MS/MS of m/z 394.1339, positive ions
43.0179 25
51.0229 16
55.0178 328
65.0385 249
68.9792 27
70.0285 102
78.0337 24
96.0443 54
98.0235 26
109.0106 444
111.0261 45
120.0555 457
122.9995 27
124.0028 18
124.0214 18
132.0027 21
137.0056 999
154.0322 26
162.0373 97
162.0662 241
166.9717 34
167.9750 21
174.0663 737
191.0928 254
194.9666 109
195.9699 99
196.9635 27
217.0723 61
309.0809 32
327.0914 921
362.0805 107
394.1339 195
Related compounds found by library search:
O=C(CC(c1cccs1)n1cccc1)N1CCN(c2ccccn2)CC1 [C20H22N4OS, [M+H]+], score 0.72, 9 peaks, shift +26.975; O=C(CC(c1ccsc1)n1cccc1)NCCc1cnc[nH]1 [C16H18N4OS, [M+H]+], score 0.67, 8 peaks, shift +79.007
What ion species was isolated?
[M+H]+
Mass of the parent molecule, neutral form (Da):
393.1259
Formula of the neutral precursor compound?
C20H19N5O2S
Major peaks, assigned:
327.0914 C16H15N4O2S+, 174.0663 C9H8N3O+, 137.0056 C7H5OS+
Structure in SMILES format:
O=C(CC(c1ccsc1)n1cccc1)NCCc1nc(-c2ccccn2)no1
Instrument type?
Orbitrap ID-X, MSn scans merged into one pseudo-MS2
Energy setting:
stepped or merged NCE 15/20/40/60
